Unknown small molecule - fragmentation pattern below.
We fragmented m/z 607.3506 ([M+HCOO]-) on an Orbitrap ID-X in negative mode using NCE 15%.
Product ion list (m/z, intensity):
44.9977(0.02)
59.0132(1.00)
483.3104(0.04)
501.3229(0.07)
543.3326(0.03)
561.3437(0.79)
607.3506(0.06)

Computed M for [M+HCOO]-: 607.3506 - 44.9982 = 562.3524
Candidates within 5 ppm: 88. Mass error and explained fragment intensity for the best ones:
C33H46N4O4 +0.9 ppm, 48%
C26H43F5N8 -1.2 ppm, 48%
C36H45F3N2 -1.9 ppm, 48%
C32H50O8 +3.3 ppm, 48%
Fragment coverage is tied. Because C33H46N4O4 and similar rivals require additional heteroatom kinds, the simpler C32H50O8 is chosen (+3.3 ppm; RDBE 8).
Explaining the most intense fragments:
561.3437 C32H49O8-, loss of formic acid from the adduct (CH2O2)
543.3326 C32H47O7-, loss of CH4O3
501.3229 C30H45O6-, loss of C3H6O4
483.3104 C30H43O5-, loss of C3H8O5
These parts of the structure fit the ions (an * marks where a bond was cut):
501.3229 *C(C)(C)CCC(=O)C(C)(O)C1C(O)CC2(C)C3CC=C4C(CC(O)C(O)C4(C)C)C3(C)C(=O)CC12C
Origin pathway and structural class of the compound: Terpenoids / Triterpenoids
So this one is Cucurbitacin IIa, C32H50O8, with SMILES CC(=O)OC(C)(C)CCC(=O)C(C)(O)C1C(O)CC2(C)C3CC=C4C(CC(O)C(O)C4(C)C)C3(C)C(=O)CC12C.
WARNING: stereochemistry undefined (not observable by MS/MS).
